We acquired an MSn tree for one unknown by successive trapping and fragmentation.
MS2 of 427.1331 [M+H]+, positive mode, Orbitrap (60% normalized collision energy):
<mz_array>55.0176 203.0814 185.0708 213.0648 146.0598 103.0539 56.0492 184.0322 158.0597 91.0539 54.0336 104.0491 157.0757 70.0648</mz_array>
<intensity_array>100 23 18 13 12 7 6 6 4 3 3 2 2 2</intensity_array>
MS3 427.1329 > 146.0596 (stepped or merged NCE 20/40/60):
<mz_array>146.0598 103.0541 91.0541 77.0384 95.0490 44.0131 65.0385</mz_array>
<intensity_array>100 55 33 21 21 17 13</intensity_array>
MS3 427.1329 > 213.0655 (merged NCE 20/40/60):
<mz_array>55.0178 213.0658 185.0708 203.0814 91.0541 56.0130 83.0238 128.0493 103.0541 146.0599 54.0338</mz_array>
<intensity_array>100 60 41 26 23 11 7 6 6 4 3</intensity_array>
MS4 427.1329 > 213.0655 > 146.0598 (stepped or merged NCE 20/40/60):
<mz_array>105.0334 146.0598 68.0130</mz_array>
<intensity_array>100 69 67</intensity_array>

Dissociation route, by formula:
C22H21ClFN4O2+ -(C10H12ClFN2)-> C12H9N2O2+
{"formula": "C22H20ClFN4O2", "smiles": "O=C(Cn1cnc(-c2ccccc2)cc1=O)N1CCN(c2ccc(F)c(Cl)c2)CC1"}
